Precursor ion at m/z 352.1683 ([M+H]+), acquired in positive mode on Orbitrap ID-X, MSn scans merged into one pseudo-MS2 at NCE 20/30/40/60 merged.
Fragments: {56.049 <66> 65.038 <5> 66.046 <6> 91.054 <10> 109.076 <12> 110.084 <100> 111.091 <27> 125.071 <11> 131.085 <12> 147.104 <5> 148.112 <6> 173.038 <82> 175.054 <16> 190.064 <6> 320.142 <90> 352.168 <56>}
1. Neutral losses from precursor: CH4O (methanol) to 320.142
2. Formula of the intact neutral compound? C17H25N3O3S
3. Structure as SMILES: CCC(CNS(=O)(=O)c1c(C)nn(C)c1C)(OC)c1ccccc1
4. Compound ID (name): N-(2-methoxy-2-phenylbutyl)-1,3,5-trimethyl-1H-pyrazole-4-sulfonamide
